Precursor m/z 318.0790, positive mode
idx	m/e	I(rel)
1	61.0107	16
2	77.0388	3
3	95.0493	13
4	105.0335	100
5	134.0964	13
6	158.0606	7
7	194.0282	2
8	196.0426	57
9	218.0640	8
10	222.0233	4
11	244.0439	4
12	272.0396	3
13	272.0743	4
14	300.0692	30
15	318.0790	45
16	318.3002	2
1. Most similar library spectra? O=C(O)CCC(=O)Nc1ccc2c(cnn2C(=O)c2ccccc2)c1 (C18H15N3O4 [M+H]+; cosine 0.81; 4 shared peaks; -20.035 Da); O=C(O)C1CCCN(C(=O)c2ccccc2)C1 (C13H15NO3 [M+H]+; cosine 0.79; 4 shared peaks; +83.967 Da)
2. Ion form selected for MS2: [M+H]+
3. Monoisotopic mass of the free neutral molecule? 317.0722
4. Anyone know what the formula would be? C16H15NO4S
5. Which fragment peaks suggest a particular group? 105.0335 = benzoyl, 77.0388 = phenyl
6. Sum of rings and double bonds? 10
7. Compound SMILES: c1(C(=O)C2=C3SCCN3C(=O)C(CC(=O)O)C2)ccccc1
8. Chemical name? (8-benzoyl-5-oxo-2,3,6,7-tetrahydro-5H-[1,3]thiazolo[3,2-a]pyridin-6-yl)acetic acid
9. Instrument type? Orbitrap ID-X
10. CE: merged NCE 20/30/60
